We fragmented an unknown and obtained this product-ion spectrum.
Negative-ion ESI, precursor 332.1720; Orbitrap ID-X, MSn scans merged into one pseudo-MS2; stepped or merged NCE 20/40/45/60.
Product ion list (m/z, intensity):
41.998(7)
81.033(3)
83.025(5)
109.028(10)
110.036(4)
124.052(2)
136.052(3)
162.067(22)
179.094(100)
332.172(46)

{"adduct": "[M-H]-", "precursor_ion": "C16H22N5O3-", "fragments": "179.094 C8H11N4O-; 162.067 C8H8N3O-; 136.052 C6H6N3O-; 110.036 C4H4N3O-; 109.028 C4H3N3O-; 83.025 C3H3N2O-; 81.033 C3H3N3-; 41.998 CNO-", "diagnostic_ions": "41.998 = cyanate", "formula": "C16H23N5O3", "rdbe": "8", "groups": "amide, lactam, pyrrolidine", "smiles": "O=C(CN1CCCCCC1=O)NC1CCN(c2ncc[nH]c2=O)C1"}
